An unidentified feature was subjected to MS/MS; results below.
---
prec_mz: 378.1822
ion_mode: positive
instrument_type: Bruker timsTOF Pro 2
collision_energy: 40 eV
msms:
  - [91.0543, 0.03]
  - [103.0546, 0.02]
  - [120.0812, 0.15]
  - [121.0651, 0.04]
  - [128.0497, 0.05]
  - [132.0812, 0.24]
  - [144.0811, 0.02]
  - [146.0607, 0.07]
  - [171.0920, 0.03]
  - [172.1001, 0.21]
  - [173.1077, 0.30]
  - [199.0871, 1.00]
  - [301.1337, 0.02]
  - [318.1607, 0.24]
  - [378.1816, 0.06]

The [M+H]+ assignment implies a neutral mass of 378.1822 - 1.0073 = 377.1749 Da.
10 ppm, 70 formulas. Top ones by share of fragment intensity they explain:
C19H24FN3O4 -0.4 ppm, 89%
C22H23N3O3 +2.6 ppm, 100%
C17H24ClN7O +4.9 ppm, 99%
C16H24N7O2P +5.3 ppm, 100%
Tie-break: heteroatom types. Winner C22H23N3O3 (+2.6 ppm, RDBE 13); runner-up C16H24N7O2P needs more element kinds.
Fragment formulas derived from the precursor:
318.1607 C20H20N3O+, loss of C2H4O2
199.0871 C12H11N2O+, loss of C10H13NO2
173.1077 C11H13N2+, loss of C11H11NO3
172.1001 C11H12N2+, loss of C11H12NO3
146.0607 C9H8NO+, loss of C13H16N2O2
132.0812 C9H10N+, loss of C13H14N2O3
120.0812 C8H10N+, loss of C14H14N2O3; phenylalanine immonium
Answer: methyl 2-{[5-methyl-1-(4-methylphenyl)-1H-pyrazol-4-yl]formamido}-3-phenylpropanoate; C22H23N3O3; c1cccc(CC(NC(=O)c2cnn(-c3ccc(C)cc3)c2C)C(=O)OC)c1
